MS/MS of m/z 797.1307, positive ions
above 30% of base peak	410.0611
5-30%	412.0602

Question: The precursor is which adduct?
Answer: [2M+Na]+
Question: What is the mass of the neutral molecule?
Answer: 387.0711
Question: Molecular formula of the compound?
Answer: C18H17N3O3S2
Question: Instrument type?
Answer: Bruker timsTOF Pro 2
Question: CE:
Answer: stepped 20/40/60 eV
Question: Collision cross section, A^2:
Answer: 288.1
